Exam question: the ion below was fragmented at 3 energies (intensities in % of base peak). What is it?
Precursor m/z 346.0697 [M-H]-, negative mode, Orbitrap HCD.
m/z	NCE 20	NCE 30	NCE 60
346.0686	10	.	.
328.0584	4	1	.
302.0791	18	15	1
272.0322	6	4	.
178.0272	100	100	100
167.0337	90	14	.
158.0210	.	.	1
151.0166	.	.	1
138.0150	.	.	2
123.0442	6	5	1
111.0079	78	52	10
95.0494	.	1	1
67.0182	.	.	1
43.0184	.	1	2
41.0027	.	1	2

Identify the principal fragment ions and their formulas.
302.0791 C14H12F4NO2-; 111.0079 C5H3O3-
Neutral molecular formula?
C15H13F4NO4
Structural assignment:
O=C(O)C1C2CCC(O2)C1C(=O)Nc1ccc(F)c(C(F)(F)F)c1
